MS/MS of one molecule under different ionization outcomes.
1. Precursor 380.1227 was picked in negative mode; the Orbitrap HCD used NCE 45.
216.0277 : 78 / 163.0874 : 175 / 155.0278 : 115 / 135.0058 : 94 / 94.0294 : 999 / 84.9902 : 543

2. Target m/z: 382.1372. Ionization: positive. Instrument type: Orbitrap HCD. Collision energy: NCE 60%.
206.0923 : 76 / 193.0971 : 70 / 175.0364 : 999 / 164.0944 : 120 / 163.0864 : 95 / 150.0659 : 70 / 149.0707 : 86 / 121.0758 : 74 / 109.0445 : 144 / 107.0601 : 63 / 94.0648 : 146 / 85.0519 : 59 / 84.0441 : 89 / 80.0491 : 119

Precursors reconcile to 381.1300 from 380.1227 as [M-H]-; 381.1299 from 382.1372 as [M+H]+.
Formula: C18H18F3N3O3
Fragments: from the [M-H]- precursor, 216.0277 C9H5F3NO2-; 163.0874 C9H11N2O-; 84.9902 CF3O-
Smiles: O=C(NCc1ccc(OC(F)(F)F)cc1)c1cncc(N2CCOCC2)c1
